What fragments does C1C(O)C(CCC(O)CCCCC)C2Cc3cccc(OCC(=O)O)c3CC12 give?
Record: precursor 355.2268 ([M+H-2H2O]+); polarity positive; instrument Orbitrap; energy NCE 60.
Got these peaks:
(145.064, 100%) (67.054, 100%)
(81.070, 71%) (95.085, 65%)
(157.064, 61%) (129.069, 42%)
(156.057, 41%) (55.054, 38%)
(128.062, 36%) (169.065, 33%)
(141.070, 33%) (131.049, 30%)
